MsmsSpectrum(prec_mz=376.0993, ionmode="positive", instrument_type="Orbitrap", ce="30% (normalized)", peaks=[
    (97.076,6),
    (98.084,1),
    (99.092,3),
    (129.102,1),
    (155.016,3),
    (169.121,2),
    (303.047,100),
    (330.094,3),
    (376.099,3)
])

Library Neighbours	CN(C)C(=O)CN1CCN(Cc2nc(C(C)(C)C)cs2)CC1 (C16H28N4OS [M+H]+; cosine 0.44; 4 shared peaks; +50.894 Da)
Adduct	[M+H]+
Candidate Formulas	C10H17F3N5O5P (+0.2 ppm), C14H21N3O5S2 (-0.6 ppm), C13H17N3O10 (+1.7 ppm), C16H16F3NO6 (-2.5 ppm), C16H22ClNO5S (+3.5 ppm); 67 CHNOPSFCl formulas within 5 ppm
Formula	C14H21N3O5S2
Fragments	303.047 C11H15N2O4S2+; 99.092 C5H11N2+; 97.076 C5H9N2+
Smiles	CCNC(=O)CN1CCN(S(=O)(=O)c2cc(C(=O)O)sc2C)CC1
